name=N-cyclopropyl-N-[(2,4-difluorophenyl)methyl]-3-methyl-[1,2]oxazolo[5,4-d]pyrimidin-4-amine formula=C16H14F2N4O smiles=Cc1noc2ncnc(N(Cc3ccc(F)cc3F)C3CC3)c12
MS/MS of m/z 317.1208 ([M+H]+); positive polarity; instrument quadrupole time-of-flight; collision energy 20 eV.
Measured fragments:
s (30-100%): 127.0356 [C7H5F2+], 317.1213 [C16H15F2N4O+] | m (5-30%): 190.0851 [C9H10N4O+], 276.0936, 289.0909 [C14H11F2N4O+] | w (0-5%): 122.0603, 149.0701, 162.0666, 163.0648, 164.0806, 274.1160
